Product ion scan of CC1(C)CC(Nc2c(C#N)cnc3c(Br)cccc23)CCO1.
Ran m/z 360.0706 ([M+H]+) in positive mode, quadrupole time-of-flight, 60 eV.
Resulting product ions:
104.050, int 3
114.035, int 4
115.042, int 3
140.051, int 4
142.053, int 15
167.061, int 7
169.064, int 100
194.072, int 7 = C12H8N3+
195.079, int 9
246.987, int 30 = C11H8BrN2+
247.982, int 59 = C10H7BrN3+
273.998, int 11 = C12H9BrN3+
285.997, int 2 = C13H9BrN3+
CCS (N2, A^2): 178.1
